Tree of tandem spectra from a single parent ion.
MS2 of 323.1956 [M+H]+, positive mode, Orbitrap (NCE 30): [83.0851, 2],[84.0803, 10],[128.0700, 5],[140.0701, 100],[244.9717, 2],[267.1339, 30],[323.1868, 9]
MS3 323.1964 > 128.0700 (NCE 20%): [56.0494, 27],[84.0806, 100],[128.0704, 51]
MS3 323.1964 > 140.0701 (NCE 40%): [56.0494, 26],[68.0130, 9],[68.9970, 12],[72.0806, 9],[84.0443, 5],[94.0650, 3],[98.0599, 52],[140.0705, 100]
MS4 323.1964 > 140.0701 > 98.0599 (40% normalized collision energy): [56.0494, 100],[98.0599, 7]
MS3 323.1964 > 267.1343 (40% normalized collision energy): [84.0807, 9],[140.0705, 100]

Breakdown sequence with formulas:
C17H27N2O4+ -(C11H17NO2)-> C6H10NO2+
C17H27N2O4+ -(C10H17NO2)-> C7H10NO2+ -(C2H2O)-> C5H8NO+
C17H27N2O4+ -(C4H8)-> C13H19N2O4+
- Deduce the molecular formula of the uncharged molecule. C17H26N2O4
- Structure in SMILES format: Cc1cc(OC2CCN(C(=O)OC(C)(C)C)CC2)cc(=O)n1C
